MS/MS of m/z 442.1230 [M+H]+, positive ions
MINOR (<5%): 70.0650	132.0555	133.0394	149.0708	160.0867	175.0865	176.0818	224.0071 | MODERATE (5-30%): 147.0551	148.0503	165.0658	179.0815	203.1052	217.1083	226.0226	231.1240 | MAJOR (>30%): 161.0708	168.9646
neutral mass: 441.1164
formula: C21H24BrN5O
fragments: 231.1240 C12H15N4O+, 226.0226 C10H13BrN+, 224.0071 C10H11BrN+, 217.1083 C11H13N4O+, 176.0818 C9H10N3O+, 168.9646 C7H6Br+, 148.0503 C7H6N3O+
smiles: c1(-c2nc(CC)no2)cccnc1N1CCCN(Cc2ccc(Br)cc2)CC1
name: 1-[(4-BROMOPHENYL)METHYL]-4-[3-(3-ETHYL-1,2,4-OXADIAZOL-5-YL)PYRIDIN-2-YL]-1,4-DIAZEPANE
instrument: Orbitrap ID-X
collision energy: NCE 45
